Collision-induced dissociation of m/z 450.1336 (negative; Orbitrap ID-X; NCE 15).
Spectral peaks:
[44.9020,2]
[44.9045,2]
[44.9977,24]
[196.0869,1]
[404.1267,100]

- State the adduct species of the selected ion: [M+HCOO]-
- From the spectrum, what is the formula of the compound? C22H20ClN5O
- Assigned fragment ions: 404.1267 C22H19ClN5O-
- Inferred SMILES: N#Cc1ccc(Cn2cncc2CN2CCN(c3cccc(Cl)c3)C(=O)C2)cc1
